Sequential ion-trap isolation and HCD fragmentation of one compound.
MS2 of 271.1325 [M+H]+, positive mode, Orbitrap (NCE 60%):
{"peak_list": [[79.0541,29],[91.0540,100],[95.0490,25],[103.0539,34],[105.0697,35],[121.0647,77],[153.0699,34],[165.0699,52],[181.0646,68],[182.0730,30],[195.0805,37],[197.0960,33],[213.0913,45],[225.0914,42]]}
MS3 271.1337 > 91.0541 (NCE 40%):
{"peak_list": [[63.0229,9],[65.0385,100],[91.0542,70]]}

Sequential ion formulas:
C17H19O3+ -(C10H12O3)-> C7H7+
1. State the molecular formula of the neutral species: C17H18O3
2. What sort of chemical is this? Phenylpropanoids and polyketides > Stilbenes
3. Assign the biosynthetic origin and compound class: Shikimates and Phenylpropanoids / Stilbenoids
4. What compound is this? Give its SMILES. COc1ccc(C=Cc2cc(OC)cc(OC)c2)cc1
5. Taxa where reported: Virola elongata, Streptomyces avermitilis
